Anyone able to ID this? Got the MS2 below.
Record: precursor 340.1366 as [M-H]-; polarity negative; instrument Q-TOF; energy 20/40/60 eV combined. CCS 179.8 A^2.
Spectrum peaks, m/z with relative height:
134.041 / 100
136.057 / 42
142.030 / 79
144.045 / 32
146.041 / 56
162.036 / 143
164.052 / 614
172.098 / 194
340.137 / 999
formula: C17H21F2NO4
smiles: O=C(CCc1cccc(F)c1F)NCC(C(=O)O)C1CCOCC1
